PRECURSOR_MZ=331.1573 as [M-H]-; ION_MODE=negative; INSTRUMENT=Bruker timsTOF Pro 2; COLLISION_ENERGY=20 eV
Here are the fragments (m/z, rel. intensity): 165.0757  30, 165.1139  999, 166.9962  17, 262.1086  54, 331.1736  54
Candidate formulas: C17H21FN4O2 (-0.8 ppm), C19H25ClN2O (-2.9 ppm), C14H22F2N4O3 (-4.3 ppm); 42 CHNOPSFCl formulas within 10 ppm
What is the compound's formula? C17H21FN4O2
Note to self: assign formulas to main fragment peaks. 165.1139 C8H13N4-
What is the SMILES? COc1ccc(F)cc1CC(=O)N1CCCCC1c1n[nH]c(C)n1
